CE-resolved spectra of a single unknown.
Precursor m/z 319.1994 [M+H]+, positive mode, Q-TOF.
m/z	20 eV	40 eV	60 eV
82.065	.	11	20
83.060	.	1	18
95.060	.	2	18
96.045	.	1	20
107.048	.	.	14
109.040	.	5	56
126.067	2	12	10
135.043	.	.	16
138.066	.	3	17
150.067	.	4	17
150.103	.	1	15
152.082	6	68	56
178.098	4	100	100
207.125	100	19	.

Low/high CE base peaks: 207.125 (C10H15N4O+) / 178.098 (C9H12N3O+).
FRAGMENTS	207.125 C10H15N4O+, 178.098 C9H12N3O+, 152.082 C7H10N3O+, 150.103 C8H12N3+, 150.067 C7H8N3O+, 138.066 C6H8N3O+, 126.067 C5H8N3O+, 109.040 C5H5N2O+
FORMULA	C14H22N8O
SMILES	CCCn1nnnc1CN1CCN(c2nccc(OC)n2)CC1
